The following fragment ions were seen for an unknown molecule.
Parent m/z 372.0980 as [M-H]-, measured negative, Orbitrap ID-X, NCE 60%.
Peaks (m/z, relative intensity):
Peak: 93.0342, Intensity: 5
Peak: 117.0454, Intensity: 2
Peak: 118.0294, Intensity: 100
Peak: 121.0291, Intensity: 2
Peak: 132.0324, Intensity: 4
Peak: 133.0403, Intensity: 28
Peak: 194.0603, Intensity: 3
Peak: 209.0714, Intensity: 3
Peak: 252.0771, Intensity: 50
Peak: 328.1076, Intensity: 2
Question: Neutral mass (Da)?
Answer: 373.1063
Question: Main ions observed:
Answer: 252.0771 C14H10N3O2-, 93.0342 C6H5O-
Question: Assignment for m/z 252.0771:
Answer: C14H10N3O2-
Question: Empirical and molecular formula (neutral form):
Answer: C21H15N3O4
Question: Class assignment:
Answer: Azoles / Triazoles
Question: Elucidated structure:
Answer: O=C(O)c1ccc(-n2nc(-c3ccccc3O)nc2-c2ccccc2O)cc1
Question: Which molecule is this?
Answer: Deferasirox
